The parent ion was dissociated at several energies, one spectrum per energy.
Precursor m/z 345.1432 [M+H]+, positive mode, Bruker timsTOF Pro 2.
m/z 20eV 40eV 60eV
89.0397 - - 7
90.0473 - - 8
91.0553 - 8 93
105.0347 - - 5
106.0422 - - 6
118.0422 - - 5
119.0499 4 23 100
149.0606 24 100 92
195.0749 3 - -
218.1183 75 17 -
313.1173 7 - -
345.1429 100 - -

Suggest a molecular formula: C16H19F3N2O3. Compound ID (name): methyl 3-({2-[(2,2,2-trifluoroethyl)carbamoyl]pyrrolidin-1-yl}methyl)benzoate. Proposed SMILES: COC(=O)c1cccc(CN2CCCC2C(=O)NCC(F)(F)F)c1.
